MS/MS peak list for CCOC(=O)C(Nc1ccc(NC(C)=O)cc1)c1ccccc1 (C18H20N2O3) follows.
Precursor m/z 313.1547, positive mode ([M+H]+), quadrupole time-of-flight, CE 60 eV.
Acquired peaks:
77.039 4
79.055 7
80.051 6
81.058 6
91.055 3
107.050 3
107.061 9
108.069 100
153.070 3
180.082 10
182.085 2
195.093 4
